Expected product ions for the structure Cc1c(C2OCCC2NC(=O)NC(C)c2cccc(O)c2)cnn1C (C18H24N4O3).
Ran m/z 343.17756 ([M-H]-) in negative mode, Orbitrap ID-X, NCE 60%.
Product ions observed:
strong (>30%): 119.04965 [C8H7O-] 136.07616 [C8H10NO-]
medium (5-30%): 41.99806 [CNO-] 93.03400 [C6H5O-] 120.04492 [C7H6NO-] 134.06041
weak (<5%): 95.04965 [C6H7O-] 120.05740 147.03210
